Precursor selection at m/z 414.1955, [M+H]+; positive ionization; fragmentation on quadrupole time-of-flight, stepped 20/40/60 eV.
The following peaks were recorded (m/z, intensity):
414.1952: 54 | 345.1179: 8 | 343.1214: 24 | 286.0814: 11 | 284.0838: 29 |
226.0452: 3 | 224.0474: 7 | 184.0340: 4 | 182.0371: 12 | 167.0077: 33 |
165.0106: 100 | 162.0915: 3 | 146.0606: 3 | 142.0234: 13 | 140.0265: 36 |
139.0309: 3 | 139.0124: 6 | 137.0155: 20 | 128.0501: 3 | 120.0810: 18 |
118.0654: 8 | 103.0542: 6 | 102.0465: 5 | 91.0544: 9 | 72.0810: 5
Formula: C23H28ClN3O2
Fragments: 343.1214 C19H20ClN2O2+, 284.0838 C17H15ClNO+, 165.0106 C9H6ClO+, 140.0265 C7H7ClN+, 137.0155 C8H6Cl+
Neutral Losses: C4H9N (pyrrolidine) to 343.1214
Diagnostic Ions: 91.0544 = benzyl/tropylium
Smiles: C(C)(=O)NC(CC(=O)NCC(c1ccccc1)N1CCCC1)c1ccc(Cl)cc1
